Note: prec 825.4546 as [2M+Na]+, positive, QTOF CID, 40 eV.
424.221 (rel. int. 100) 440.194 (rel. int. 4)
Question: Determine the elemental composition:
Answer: C22H31N3O4
